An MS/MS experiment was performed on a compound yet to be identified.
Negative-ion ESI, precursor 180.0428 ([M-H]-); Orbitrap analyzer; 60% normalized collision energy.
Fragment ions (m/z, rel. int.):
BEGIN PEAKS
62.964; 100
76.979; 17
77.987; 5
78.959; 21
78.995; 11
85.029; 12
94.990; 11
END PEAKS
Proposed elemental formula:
C5H12NO4P
What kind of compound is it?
Organic acids and derivatives > Carboxylic acids and derivatives > Amino acids, peptides, and analogues
Biosynthetic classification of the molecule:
Amino acids and Peptides / Small peptides
Can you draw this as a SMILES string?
CP(=O)(O)CCC(N)C(=O)O
Putative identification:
Phosphinothricin
